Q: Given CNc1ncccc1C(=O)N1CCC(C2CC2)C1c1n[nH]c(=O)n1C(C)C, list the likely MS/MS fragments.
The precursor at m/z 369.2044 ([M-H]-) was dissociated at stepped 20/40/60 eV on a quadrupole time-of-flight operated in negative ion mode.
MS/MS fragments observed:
{150.0674, 100} C7H8N3O-
{369.2053, 85} C19H25N6O2-
{218.1305, 74} C12H16N3O-
{164.0835, 59} C8H10N3O-
{132.0562, 53} C7H6N3-
{206.1298, 37} C11H16N3O-
{176.0822, 9} C9H10N3O-
{98.0366, 4} C3H4N3O-
{163.0752, 3}
{133.0779, 2}
CCS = 193.0
